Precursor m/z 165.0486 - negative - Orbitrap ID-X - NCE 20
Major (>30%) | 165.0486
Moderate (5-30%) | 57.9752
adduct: [M-H]-
formula: C8H10N2S
fragments: 57.9752 CNS-
class: Organoheterocyclic compounds > Pyridines and derivatives
name: ethionamide
smiles: N=C(S)c1ccnc(CC)c1
